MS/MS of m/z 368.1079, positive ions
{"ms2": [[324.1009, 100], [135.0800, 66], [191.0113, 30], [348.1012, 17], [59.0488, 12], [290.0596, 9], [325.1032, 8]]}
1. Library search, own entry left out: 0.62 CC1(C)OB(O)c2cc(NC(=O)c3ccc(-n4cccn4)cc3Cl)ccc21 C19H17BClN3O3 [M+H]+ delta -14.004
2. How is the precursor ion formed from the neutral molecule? [M+H]+
3. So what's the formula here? C17H14BF4NO3
4. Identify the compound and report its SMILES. CC1(C)OB(O)c2cc(NC(=O)c3ccc(F)cc3C(F)(F)F)ccc21
5. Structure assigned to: Acoziborole
6. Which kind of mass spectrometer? Orbitrap ID-X
7. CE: 30% (normalized)
